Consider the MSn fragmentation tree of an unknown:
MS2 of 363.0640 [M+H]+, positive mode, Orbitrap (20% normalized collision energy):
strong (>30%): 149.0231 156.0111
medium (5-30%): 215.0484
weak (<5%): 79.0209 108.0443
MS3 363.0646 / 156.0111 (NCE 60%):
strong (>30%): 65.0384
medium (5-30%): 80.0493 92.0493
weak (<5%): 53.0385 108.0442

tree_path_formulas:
C16H15N2O6S+, minus C10H9NO4 gives C6H6NO2S+
formula	C16H14N2O6S
class	Benzenoids > Benzene and substituted derivatives > Anilides
smiles	CC(=O)NS(=O)(=O)c1ccc(NC(=O)c2ccccc2C(=O)O)cc1
name	Phthalylsulfacetamide
